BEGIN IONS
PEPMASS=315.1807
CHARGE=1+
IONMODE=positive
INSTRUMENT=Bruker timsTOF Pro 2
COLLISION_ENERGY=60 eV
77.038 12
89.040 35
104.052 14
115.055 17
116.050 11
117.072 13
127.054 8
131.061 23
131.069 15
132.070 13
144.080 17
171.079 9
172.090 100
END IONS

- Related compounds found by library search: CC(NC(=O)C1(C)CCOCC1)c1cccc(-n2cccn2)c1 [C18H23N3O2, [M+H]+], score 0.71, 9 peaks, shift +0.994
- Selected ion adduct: [M+H]+
- Identify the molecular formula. C17H22N4O2
- Fragment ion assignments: 172.090 C10H10N3+; 116.050 C8H6N+; 89.040 C7H5+; 77.038 C6H5+
- Any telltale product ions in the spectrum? 77.038 = phenyl
- Structure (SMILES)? Cc1nc(-c2cccc(CNC(=O)C3CCC(O)CC3)c2)n[nH]1
